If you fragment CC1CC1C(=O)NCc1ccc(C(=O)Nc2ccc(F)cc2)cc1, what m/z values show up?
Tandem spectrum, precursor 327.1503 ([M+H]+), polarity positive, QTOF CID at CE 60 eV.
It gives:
strong (>30%): 90.0463 [C7H6+] 89.0385 [C7H5+]
medium (5-30%): 118.0414 [C8H6O+] 83.0491 [C5H7O+] 200.0876 [C13H11FN+]
weak (<5%): 185.0652 [C12H8FN+] 77.0385 [C6H5+] 110.0403 [C6H5FN+]
